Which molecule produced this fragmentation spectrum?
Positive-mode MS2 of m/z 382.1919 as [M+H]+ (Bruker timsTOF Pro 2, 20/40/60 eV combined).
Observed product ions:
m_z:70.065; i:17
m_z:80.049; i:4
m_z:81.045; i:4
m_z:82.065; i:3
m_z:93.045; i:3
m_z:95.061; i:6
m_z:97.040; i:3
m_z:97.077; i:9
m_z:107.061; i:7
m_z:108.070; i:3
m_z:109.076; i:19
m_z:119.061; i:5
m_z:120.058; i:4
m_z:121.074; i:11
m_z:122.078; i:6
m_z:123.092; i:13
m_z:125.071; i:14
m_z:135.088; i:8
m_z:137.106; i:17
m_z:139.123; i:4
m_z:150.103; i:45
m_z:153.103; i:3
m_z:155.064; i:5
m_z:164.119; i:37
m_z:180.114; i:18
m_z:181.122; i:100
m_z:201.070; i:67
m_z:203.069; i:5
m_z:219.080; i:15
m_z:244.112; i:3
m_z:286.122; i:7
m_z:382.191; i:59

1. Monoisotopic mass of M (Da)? 381.1835
2. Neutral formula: C17H27N5O3S
3. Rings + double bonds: 7
4. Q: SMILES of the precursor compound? CCc1nn(C)c(CC)c1S(=O)(=O)N1CCOC(c2cnn(CC)c2)C1
